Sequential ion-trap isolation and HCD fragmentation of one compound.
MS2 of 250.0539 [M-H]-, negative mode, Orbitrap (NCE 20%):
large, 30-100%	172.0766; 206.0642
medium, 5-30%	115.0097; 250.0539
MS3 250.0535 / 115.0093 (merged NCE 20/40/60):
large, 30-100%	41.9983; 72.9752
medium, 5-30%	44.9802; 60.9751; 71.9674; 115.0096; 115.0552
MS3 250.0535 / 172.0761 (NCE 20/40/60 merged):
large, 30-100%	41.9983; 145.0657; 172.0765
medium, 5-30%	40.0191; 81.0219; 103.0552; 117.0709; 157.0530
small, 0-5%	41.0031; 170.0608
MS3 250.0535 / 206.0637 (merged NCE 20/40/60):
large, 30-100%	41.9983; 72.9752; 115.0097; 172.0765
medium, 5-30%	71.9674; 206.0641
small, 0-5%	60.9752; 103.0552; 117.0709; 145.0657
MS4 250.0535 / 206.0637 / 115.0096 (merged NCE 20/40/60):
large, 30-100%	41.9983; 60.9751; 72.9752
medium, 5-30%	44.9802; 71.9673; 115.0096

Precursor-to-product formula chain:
C12H12NO3S-, minus C8H7O2 gives C4H5NOS-
C12H12NO3S-, minus CH2O2S gives C11H10NO-
C12H12NO3S-, minus CO2 gives C11H12NOS-, minus C7H7 gives C4H5NOS-
1. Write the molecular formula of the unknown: C12H13NO3S
2. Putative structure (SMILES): O=C(O)C1CSC(Cc2ccccc2)C(=O)N1
